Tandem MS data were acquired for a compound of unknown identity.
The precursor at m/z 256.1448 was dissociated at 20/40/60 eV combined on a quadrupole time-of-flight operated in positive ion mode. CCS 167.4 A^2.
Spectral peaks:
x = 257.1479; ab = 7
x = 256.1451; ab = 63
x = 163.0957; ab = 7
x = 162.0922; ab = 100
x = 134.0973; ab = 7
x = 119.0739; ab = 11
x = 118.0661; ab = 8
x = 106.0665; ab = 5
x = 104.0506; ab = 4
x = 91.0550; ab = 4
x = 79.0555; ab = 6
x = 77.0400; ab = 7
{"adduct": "[M+H]+", "formula": "C15H17N3O", "smiles": "CCN(C)c1ccc(C(=O)Nc2cccnc2)cc1"}
